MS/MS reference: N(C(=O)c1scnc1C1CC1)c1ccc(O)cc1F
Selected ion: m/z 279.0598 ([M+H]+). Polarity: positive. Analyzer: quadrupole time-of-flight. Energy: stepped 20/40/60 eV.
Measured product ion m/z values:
{"mz": [279.061, 152.017, 138.001, 126.036, 124.022, 98.040, 97.011, 80.050],
 "RelativeIntensity": [568, 999, 43, 53, 476, 30, 775, 90],
 "assignment": ["C13H12FN2O2S+", "", "", "C6H5FNO+", "C6H6NS+", "C5H5FN+", "", ""]}
Collision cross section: 166.0
